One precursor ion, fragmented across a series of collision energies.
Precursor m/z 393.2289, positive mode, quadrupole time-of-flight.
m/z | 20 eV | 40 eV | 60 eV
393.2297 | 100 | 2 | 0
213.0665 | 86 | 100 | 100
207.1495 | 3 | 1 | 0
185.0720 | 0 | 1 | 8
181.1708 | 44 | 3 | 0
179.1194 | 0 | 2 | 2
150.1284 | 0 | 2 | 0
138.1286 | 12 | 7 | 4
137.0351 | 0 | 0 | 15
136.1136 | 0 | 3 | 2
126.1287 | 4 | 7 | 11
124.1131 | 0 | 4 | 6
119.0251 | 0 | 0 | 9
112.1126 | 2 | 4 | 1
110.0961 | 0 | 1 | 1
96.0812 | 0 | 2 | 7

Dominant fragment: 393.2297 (C23H29N4O2+) at low energy, 213.0665 (C12H9N2O2+) at high energy.
1. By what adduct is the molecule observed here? [M+H]+
2. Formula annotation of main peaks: 213.0665 C12H9N2O2+; 181.1708 C11H21N2+; 138.1286 C9H16N+; 137.0351 C6H5N2O2+; 126.1287 C8H16N+
3. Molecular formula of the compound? C23H28N4O2
4. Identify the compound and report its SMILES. O=C(Nc1ccnc(Oc2ccccc2)c1)N1CCC2C(CCCN2C2CC2)C1
5. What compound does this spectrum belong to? 1-cyclopropyl-N-(2-phenoxypyridin-4-yl)-decahydro-1,6-naphthyridine-6-carboxamide
